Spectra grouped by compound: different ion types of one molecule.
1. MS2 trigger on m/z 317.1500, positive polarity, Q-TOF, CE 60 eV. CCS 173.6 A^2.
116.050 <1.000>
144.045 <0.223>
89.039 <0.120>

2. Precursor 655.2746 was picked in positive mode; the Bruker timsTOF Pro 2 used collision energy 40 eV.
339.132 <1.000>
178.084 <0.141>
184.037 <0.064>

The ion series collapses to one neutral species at 316.1427 from 317.1500 as [M+H]+; 316.1427 from 655.2746 as [2M+Na]+.
{"formula": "C17H20N2O4", "fragments": "from the [2M+Na]+ precursor, 339.132 C17H20N2NaO4+; 178.084 C8H13NNaO2+", "smiles": "O=C(O)CCN(C(=O)c1ccc2[nH]ccc2c1)C1CCOCC1"}
